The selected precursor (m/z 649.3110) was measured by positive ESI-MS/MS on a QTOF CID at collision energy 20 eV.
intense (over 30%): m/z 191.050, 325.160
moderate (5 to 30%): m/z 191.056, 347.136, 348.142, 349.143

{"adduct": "[2M+H]+", "formula": "C16H24N2O3S", "smiles": "c1(S(=O)(=O)NC2CCCCNC2=O)c(C)c(C)cc(C)c1C"}
